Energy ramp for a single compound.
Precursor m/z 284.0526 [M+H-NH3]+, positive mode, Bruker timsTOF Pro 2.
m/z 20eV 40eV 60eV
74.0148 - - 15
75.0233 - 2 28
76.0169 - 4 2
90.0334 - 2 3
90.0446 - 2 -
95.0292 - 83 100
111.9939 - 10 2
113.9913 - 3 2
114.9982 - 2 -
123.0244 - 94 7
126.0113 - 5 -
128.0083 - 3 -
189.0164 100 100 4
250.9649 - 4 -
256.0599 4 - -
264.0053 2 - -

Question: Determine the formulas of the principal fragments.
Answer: 189.0164 C8H4F3O2+; 123.0244 C7H4FO+; 75.0233 C6H3+; 74.0148 C6H2+
Question: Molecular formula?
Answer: C13H11F3N2O3
Question: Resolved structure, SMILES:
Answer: C#CCC(NC(=O)c1ccccc1OC(F)(F)F)C(N)=O
